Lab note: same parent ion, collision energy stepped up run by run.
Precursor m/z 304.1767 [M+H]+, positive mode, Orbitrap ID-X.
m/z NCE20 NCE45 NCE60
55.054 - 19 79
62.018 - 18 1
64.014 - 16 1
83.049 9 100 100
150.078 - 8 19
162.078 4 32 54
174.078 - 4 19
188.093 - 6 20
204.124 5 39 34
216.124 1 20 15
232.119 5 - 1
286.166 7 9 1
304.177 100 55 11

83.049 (C5H7O+) becomes the base peak at high energy, while 304.177 (C15H22N5O2+) holds that role at low energy.
{"formula": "C15H21N5O2", "smiles": "Cn1ncc2c(N3CC(C)(C)OC4(CCOC4)C3)ncnc21"}
